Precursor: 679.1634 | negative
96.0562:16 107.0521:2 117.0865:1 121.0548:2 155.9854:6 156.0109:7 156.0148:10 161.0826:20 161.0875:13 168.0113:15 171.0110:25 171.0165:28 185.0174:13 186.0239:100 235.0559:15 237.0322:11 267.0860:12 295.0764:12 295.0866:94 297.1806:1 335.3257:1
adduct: [2M-H]-
neutral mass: 340.0841
formula: C13H16N4O5S
name: 5-{[(1-ethyl-1H-1,2,3-triazol-4-yl)methyl]sulfamoyl}-2-methoxybenzoic acid
smiles: N(Cc1cn(CC)nn1)S(=O)(=O)c1ccc(OC)c(C(=O)O)c1
instrument: Bruker timsTOF Pro 2
collision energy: 60 eV
ccs: 285.8
